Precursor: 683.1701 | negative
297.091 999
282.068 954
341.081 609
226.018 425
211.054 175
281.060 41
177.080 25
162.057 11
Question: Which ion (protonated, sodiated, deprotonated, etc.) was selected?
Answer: [2M-H]-
Question: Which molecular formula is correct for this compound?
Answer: C14H18N2O6S
Question: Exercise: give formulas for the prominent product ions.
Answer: 341.081 C14H17N2O6S-, 297.091 C13H17N2O4S-, 226.018 C9H8NO4S-, 211.054 C9H11N2O2S-
Question: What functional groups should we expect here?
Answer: carboxylic acid; amide; methoxy; sulfonamide; benzene ring
Question: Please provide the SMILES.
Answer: N(C1CC1)S(=O)(=O)c1cccc(NC(=O)C(C)(OC)C(=O)O)c1
Question: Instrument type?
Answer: Bruker timsTOF Pro 2
Question: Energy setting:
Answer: stepped 20/40/60 eV
Question: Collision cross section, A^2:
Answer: 237.8
